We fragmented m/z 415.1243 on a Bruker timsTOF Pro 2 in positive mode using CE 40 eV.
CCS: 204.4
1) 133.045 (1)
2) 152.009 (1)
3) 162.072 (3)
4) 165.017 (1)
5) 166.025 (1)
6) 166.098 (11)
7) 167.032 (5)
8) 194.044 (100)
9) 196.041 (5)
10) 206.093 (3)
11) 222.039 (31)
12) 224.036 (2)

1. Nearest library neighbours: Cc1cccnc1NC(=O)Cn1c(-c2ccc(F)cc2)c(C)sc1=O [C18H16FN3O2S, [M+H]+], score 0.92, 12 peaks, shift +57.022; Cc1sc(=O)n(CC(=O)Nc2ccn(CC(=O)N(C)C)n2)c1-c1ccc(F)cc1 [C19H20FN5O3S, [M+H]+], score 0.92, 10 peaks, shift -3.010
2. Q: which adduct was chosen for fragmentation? [M+H]+
3. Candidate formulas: C22H20ClF5 (-0.8 ppm), C20H19FN4O3S (+2.0 ppm), C15H19F5N4O2S (+5.2 ppm), C10H25Cl2FN6O6 (-6.4 ppm), C12H18F4N8O2S (-9.5 ppm); 221 CHNOPSFCl formulas within 10 ppm
4. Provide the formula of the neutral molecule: C20H19FN4O3S
5. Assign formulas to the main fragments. 222.039 C11H9FNOS+; 194.044 C10H9FNS+; 166.098 C8H12N3O+
6. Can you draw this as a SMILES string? Cc1sc(=O)n(CC(=O)Nc2cc(C(=O)N(C)C)ccn2)c1-c1ccc(F)cc1
